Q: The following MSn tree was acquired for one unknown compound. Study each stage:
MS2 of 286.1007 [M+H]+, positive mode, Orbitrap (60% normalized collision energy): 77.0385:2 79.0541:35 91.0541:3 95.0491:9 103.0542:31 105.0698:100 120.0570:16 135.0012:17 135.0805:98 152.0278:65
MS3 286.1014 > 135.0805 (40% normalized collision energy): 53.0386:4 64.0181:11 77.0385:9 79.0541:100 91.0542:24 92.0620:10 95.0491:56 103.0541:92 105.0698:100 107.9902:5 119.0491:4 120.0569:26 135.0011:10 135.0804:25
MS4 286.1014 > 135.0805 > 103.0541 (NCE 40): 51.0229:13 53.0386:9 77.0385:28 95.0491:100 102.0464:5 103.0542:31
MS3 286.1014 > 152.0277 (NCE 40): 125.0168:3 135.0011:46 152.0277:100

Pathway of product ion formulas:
C15H16N3OS+ -(C6H5N3S)-> C9H11O+ -(CH4O)-> C8H7+
C15H16N3OS+ -(C9H10O)-> C6H6N3S+
Q: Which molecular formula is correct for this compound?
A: C15H15N3OS
Q: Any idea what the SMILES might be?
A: n1cnc2sccc2c1NC(C)c1ccc(OC)cc1
